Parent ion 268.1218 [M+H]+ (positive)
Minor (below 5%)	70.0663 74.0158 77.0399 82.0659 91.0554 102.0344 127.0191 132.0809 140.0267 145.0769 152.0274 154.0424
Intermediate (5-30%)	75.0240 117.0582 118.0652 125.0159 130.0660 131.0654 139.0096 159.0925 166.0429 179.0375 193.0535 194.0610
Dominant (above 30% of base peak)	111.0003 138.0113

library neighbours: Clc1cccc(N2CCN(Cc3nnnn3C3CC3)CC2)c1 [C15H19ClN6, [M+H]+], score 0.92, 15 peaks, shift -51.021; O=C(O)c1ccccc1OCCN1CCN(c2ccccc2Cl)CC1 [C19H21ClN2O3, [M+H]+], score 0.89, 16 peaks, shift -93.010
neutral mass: 267.1138
candidate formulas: C13H18ClN3O (+2.6 ppm), C12H23Cl2NO (-4.3 ppm), C6H15ClFN9 (+8.3 ppm), C6H12F3N9 (-8.4 ppm); 17 CHNOPSFCl formulas within 10 ppm
formula: C13H18ClN3O
diagnostic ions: 125.0159 = chlorobenzyl
groups: amide, tertiary amine, aniline nitrogen, benzene ring, piperazine, aryl chloride
smiles: C(N)(=O)CCN1CCN(c2ccccc2Cl)CC1
instrument: Bruker timsTOF Pro 2
collision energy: 60 eV
ccs: 161.7
